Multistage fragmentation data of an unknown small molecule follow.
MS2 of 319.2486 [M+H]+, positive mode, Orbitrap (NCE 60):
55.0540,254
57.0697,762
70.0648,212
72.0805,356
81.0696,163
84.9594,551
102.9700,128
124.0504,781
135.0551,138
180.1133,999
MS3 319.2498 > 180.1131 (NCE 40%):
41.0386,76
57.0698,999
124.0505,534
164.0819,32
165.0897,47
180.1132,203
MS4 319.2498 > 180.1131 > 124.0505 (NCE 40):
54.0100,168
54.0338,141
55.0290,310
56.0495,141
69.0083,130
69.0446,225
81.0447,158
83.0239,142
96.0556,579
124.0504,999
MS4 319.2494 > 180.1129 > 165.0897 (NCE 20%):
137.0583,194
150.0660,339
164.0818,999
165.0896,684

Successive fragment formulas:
C18H31N4O+ -(C9H17N)-> C9H14N3O+ -(C4H8)-> C5H6N3O+
C18H31N4O+ -(C9H17N)-> C9H14N3O+ -(CH3)-> C8H11N3O+
FORMULA: C18H30N4O
SMILES: CC1CCN(C(=O)Nc2cc(C(C)(C)C)nn2C)CC12CCC2
